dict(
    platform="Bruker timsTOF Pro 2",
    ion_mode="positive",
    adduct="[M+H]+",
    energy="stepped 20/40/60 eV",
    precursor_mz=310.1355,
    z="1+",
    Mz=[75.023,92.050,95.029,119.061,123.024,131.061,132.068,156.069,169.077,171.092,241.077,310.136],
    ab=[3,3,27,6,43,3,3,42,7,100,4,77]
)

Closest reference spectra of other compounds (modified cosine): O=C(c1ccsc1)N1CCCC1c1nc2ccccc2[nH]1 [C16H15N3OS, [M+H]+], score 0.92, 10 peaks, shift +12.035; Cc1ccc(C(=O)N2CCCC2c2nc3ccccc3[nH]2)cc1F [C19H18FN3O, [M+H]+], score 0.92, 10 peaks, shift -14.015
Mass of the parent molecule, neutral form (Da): 309.1277
Formulas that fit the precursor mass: C18H16FN3O (+1.6 ppm), C8H14F3N9O (+2.9 ppm), C18H19N3S (-5.6 ppm), C11H13F2N9 (+6.6 ppm), C13H19N5O2S (+7.4 ppm); 33 CHNOPSFCl formulas within 10 ppm
Elemental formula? C18H16FN3O
Predicted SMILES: c12ccccc1[nH]c(C1CCCN1C(=O)c1cccc(F)c1)n2
